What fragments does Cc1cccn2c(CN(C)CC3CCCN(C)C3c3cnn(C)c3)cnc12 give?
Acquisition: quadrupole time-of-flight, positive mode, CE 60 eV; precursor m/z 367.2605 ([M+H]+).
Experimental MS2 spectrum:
strong (>30%): 145.0768
medium (5-30%): 133.0765 92.0492
weak (<5%): 117.0576 144.0684
